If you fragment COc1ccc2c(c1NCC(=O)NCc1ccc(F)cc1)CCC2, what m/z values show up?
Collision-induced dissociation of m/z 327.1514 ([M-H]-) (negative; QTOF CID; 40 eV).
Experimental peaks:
95.031	100
146.061	10
158.061	23
160.079	88
166.066	11
174.090	10
185.070	13
Collision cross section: 183.3
